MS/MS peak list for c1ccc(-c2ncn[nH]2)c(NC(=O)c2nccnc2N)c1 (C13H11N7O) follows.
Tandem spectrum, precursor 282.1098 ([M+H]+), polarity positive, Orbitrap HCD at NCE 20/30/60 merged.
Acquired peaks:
67.029=49%, 94.040=100%, 112.051=59%, 119.060=3%, 122.035=5%, 140.045=51%, 161.082=13%, 187.062=5%, 195.067=4%, 222.078=6%, 264.099=87%, 282.110=28%
